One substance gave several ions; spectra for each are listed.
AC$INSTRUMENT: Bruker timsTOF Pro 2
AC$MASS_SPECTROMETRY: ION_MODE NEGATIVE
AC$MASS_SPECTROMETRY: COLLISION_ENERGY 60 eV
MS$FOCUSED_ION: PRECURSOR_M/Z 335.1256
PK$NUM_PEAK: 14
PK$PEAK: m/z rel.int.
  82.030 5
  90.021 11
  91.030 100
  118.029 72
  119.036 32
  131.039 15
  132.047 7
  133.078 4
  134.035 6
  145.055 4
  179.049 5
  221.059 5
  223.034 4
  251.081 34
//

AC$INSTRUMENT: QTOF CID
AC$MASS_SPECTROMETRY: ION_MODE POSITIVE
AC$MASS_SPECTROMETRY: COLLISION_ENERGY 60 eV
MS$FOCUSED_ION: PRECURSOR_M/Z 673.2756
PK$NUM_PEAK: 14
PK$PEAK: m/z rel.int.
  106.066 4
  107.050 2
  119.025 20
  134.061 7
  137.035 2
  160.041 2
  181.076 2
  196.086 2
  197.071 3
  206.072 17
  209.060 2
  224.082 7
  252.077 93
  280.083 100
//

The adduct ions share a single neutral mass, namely 336.1329 from 335.1256 as [M-H]-, 336.1342 from 673.2756 as [2M+H]+.
Formula: C17H16N6O2
Fragments: from the [M-H]- precursor, 133.078 C8H9N2-, 132.047 C8H6NO-, 131.039 C6H3N4-, 119.036 C5H3N4-, 82.030 C4H4NO-
Smiles: Cc1ccc(C(=O)NC2CC2)cc1NC(=O)c1cnc2[nH]nnc2c1
